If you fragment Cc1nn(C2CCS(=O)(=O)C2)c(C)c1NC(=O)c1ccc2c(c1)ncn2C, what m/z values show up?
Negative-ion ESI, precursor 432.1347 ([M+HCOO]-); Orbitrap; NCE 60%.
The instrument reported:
big peaks [over 30%]: 268.1205; 136.0512; 44.9977; 186.0668
mid-size peaks [5 to 30%]: 171.0434; 131.0609; 174.0669; 253.0970; 41.9981; 268.1532
small peaks [up to 5%]: 170.0352
